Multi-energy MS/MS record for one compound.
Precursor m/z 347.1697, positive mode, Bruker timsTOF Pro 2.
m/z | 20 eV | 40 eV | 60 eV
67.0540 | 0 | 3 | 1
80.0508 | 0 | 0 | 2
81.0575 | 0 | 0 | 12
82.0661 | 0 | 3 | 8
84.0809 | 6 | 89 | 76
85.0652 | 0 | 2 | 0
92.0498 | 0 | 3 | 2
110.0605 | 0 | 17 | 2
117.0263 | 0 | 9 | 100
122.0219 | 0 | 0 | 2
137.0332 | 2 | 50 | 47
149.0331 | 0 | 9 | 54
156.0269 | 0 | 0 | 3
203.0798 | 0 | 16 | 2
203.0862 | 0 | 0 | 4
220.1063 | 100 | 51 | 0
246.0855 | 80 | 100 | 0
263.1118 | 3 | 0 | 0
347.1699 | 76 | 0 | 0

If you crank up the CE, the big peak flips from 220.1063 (C9H13F3N3+) to 117.0263 (C4H3F2N2+).
Ion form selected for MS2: [M+H]+. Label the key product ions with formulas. 246.0855 C10H11F3N3O+; 220.1063 C9H13F3N3+; 203.0798 C9H10F3N2+; 149.0331 C5H4F3N2+; 137.0332 C4H4F3N2+; 117.0263 C4H3F2N2+; 110.0605 C6H8NO+; 84.0809 C5H10N+. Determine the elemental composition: C15H21F3N4O2. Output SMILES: O=C(NC1CCOCC1)N1CCC(n2ccc(C(F)(F)F)n2)CC1. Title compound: N-(oxan-4-yl)-4-[3-(trifluoromethyl)-1H-pyrazol-1-yl]piperidine-1-carboxamide.
